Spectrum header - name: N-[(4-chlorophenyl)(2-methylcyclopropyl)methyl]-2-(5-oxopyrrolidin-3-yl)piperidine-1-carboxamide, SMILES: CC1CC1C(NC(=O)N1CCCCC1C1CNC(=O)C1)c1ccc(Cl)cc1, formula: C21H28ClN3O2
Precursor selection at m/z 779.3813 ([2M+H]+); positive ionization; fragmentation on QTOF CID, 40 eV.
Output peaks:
112.0782 9
169.1326 16 C9H17N2O+
179.0614 100 C11H12Cl+
195.1134 24 C10H15N2O2+
196.1075 5 C9H14N3O2+
212.1396 79 C10H18N3O2+
Ion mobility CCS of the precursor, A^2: 278.5
